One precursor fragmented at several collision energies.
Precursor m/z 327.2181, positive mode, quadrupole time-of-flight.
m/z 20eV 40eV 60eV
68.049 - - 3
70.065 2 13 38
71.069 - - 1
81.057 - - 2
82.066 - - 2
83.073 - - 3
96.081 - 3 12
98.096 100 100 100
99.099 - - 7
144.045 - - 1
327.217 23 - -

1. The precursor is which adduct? [M+H]+
2. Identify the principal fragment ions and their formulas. 98.096 C6H12N+, 96.081 C6H10N+, 70.065 C4H8N+
3. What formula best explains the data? C19H26N4O
4. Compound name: 3-methyl-4-[4-(1-methylpiperidin-3-yl)piperazine-1-carbonyl]benzonitrile
5. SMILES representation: Cc1cc(C#N)ccc1C(=O)N1CCN(C2CCCN(C)C2)CC1
